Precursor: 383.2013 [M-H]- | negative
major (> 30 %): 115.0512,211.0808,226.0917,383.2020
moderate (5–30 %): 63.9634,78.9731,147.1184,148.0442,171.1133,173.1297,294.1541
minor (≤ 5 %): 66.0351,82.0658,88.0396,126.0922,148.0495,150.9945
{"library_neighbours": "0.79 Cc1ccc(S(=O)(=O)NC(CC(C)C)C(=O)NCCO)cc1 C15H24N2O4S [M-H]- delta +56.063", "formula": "C19H32N2O4S", "smiles": "c1(C)c(C)c(C)c(S(=O)(=O)NC(CC(C)C)C(=O)NCCO)c(C)c1C", "instrument": "Bruker timsTOF Pro 2", "collision_energy": "40 eV", "ccs": "191.3"}
